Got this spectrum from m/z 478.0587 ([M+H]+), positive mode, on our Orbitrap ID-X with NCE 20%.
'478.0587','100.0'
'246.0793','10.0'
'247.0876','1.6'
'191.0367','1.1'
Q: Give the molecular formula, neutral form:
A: C19H16ClN5O6S
Q: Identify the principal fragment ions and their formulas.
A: 246.0793 C13H13ClN3+
Q: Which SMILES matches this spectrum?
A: O=[N+]([O-])c1ccc(S(=O)(=O)N2CCN(c3ccnc4cc(Cl)ccc34)CC2)c([N+](=O)[O-])c1
Q: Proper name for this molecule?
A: VR23
